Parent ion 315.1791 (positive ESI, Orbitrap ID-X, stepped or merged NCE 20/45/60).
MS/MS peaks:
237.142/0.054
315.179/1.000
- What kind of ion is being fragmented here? [M+Na]+
- Formulas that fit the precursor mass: C15H24N4O2 (-0.2 ppm), C8H24N10S (-2.5 ppm), C12H25FN4O3 (-4.1 ppm); 6 CHNOPSFCl formulas within 5 ppm
- Identify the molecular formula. C15H24N4O2
- Notes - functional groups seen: lactam, methoxy, tertiary amine, piperidine, pyrazole
- Structural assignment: COC1CCCN(C2CCCN(c3cnn(C)c3)C2=O)C1
- What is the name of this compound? 3-methoxy-1'-(1-methyl-1H-pyrazol-4-yl)-[1,3'-bipiperidin]-2'-one
